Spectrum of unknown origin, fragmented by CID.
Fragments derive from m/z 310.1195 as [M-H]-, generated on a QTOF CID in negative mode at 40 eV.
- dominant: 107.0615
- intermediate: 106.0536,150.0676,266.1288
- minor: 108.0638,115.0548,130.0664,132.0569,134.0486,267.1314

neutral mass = 311.1270
precursor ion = C17H16N3O3-
fragments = 266.1288 C16H16N3O-; 150.0676 C7H8N3O-; 130.0664 C9H8N-; 107.0615 C6H7N2-; 106.0536 C6H6N2-
neutral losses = CO2 (carbon dioxide) to 266.1288
formula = C17H17N3O3
rdbe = 11
groups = carboxylic acid; amide; benzene ring; imidazole
name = 3-(2-cyclopropyl-1H-imidazole-4-amido)-2,3-dihydro-1H-indene-1-carboxylic acid
smiles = O=C(NC1CC(C(=O)O)c2ccccc21)c1c[nH]c(C2CC2)n1
